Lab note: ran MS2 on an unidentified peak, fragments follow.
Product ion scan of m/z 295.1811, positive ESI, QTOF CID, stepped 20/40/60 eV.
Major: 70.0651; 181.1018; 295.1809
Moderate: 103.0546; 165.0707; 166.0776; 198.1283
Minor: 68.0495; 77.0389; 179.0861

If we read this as [M+H]+, the neutral should be 295.1811 - 1.0073 = 294.1738 Da.
Only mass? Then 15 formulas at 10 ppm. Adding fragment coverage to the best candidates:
C16H23FN2O2 -1.8 ppm, 62%
C19H22N2O +2.1 ppm, 95%
C9H20F2N8O +3.4 ppm, 90%
C9H23FN8S -4.1 ppm, 67%
C12H19FN8 +7.3 ppm, 91%
We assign C19H22N2O, which fits the MS/MS peaks best (+2.1 ppm; RDBE = 10).
Identify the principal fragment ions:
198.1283 C14H16N+, loss of C5H7NO
181.1018 C14H13+, loss of C5H10N2O
166.0776 C13H10+, loss of C6H13N2O
103.0546 C8H7+, loss of C11H16N2O
70.0651 C4H8N+, loss of C15H15NO; pyrrolinium (proline/pyrrolidine immonium)
Annotated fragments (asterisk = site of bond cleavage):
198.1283 *NCC(c1ccccc1)c1ccccc1
181.1018 *CC(c1ccccc1)c1ccccc1
166.0776 *C(c1ccccc1)c1ccccc1
70.0651 *C1CCCN1
The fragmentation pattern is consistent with c1(C(CNC(=O)C2CCCN2)c2ccccc2)ccccc1, formula C19H22N2O.
